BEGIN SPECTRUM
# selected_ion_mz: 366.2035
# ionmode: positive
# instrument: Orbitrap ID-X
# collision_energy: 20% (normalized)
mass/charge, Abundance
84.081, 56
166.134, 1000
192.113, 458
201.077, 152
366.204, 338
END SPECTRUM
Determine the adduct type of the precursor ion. [M+H]+. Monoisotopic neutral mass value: 365.1964. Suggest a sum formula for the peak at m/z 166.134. C9H16N3+. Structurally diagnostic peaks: 84.081 = tetrahydropyridinium (piperidine type). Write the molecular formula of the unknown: C19H23N7O. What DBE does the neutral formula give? 12. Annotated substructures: urea; benzene ring; piperidine; pyrazole. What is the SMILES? c1(-c2ncn(C)n2)cccc(NC(=O)N2CCC(c3cn[nH]c3C)CC2)c1.
